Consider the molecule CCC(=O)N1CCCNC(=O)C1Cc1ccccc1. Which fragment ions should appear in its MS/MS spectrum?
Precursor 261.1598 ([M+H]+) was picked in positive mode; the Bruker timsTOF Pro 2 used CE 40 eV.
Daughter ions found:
86.0608 : 20% [C4H8NO+]
103.0552 : 6% [C8H7+]
105.0705 : 77% [C8H9+]
114.0924 : 100% [C6H12NO+]
130.0657 : 7% [C9H8N+]
132.0816 : 22% [C9H10N+]
134.0971 : 25% [C9H12N+]
160.1130 : 16% [C11H14N+]
